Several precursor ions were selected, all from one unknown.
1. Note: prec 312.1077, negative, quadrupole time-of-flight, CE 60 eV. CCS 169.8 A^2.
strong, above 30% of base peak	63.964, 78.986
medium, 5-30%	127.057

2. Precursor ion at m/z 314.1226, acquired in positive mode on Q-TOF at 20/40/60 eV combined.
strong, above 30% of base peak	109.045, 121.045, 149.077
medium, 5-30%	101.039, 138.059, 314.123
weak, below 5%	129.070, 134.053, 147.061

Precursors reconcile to 313.1150 from 312.1077 as [M-H]-, 313.1153 from 314.1226 as [M+H]+.
What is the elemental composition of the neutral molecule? C15H20FNO3S. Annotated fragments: from the [M-H]- precursor, 78.986 CH3O2S-; 63.964 O2S-. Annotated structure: CS(=O)(=O)CCCNC(=O)C1(c2ccc(F)cc2)CCC1.
